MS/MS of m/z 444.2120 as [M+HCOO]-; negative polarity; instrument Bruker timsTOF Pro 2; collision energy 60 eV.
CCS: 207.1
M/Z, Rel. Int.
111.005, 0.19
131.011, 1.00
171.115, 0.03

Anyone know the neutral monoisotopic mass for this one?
399.2134
Composition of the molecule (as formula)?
C20H28F3N3O2
Sum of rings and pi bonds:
7
SMILES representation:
CCN1CCC(NC(=O)NCC2CCOC2(C)C)C1c1cc(F)c(F)c(F)c1
